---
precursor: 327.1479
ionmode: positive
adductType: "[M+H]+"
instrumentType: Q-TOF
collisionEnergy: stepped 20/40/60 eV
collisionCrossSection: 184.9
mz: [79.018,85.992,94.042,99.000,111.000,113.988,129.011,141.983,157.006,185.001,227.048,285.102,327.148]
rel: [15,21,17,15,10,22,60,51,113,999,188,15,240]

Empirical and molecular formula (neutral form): C16H23ClN2O3
What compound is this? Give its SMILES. N1(C(=O)c2cc(Cl)c(OC(C)C)c(OC)c2)CCCNCC1
